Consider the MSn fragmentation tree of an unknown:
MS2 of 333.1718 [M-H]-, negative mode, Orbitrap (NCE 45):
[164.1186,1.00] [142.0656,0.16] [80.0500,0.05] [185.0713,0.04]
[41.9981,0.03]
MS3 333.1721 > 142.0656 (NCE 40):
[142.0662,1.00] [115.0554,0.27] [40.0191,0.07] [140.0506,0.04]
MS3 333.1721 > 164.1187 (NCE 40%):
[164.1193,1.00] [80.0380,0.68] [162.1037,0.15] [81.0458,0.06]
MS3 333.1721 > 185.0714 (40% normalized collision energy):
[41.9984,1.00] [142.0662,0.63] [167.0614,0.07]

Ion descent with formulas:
C20H21N4O- -(C10H13N3O)-> C10H8N-
C20H21N4O- -(C11H7NO)-> C9H14N3-
C20H21N4O- -(C9H12N2)-> C11H9N2O-
Question: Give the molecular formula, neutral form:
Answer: C20H22N4O
Question: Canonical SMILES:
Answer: O=C(c1ccc(-c2ccccc2)[nH]1)N1CCC(Cc2ncc[nH]2)CC1
